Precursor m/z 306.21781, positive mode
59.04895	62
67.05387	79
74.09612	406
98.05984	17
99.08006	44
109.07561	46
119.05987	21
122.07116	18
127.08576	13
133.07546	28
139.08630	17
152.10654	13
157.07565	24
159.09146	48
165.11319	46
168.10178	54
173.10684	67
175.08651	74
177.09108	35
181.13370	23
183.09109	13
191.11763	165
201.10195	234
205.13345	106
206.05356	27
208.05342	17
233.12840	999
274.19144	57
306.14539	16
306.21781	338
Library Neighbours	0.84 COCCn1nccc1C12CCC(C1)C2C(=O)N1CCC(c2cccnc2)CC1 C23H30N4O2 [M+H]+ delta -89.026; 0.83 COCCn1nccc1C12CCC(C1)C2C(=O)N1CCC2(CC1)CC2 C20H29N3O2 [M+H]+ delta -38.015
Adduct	[M+H]+
Formula	C17H27N3O2
Fragments	233.12840 C13H17N2O2+; 205.13345 C12H17N2O+; 201.10195 C12H13N2O+; 191.11763 C11H15N2O+; 175.08651 C10H11N2O+; 173.10684 C11H13N2+; 74.09612 C4H12N+; 67.05387 C5H7+
Neutral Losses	C4H11N (diethylamine) to 233.12840
Groups	amide, methoxy, pyrazole
Smiles	CCN(CC)C(=O)C1C2CCC1(c1ccnn1CCOC)C2
Instrument	Orbitrap ID-X
Collision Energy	NCE 30%
